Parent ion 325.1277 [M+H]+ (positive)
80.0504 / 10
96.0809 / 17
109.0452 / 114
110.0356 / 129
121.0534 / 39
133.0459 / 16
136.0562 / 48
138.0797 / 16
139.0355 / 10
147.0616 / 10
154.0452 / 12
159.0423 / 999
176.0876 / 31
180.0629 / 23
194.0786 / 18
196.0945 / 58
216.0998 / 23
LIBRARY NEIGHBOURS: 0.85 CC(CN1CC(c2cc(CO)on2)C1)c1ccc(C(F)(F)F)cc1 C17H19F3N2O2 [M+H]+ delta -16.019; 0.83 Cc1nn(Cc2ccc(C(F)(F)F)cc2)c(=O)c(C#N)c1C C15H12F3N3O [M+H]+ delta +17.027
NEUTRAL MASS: 324.1198
CANDIDATE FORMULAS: C14H22F2O4S (-0.8 ppm), C11H21ClN4O5 (+1.2 ppm), C15H15F3N4O (+1.9 ppm); 53 CHNOPSFCl formulas within 10 ppm
FORMULA: C15H15F3N4O
FRAGMENTS: 159.0423 C8H6F3+; 110.0356 C4H4N3O+; 109.0452 C7H6F+
SMILES: Cc1n[nH]nc1C(=O)N(Cc1ccccc1C(F)(F)F)C1CC1
INSTRUMENT: Bruker timsTOF Pro 2
COLLISION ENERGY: 40 eV
